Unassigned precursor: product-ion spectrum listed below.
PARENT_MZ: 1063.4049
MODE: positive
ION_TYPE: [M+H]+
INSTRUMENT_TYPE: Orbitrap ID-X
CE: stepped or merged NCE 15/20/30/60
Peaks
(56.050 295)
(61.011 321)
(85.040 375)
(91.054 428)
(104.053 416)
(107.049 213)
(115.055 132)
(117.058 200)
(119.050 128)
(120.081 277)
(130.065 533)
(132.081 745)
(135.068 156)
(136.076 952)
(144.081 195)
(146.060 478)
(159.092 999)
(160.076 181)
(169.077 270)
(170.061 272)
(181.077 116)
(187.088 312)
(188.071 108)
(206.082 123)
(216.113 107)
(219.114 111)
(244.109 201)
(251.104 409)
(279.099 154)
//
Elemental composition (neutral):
C49H62N10O13S2
Canonical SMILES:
CSCCC(NC(=O)C(Cc1ccc(O)cc1)NC(=O)C(N)CC(=O)O)C(=O)NCC(=O)NC(Cc1c[nH]c2ccccc12)C(=O)NC(CCSC)C(=O)NC(CC(=O)O)C(=O)NC(Cc1ccccc1)C(N)=O
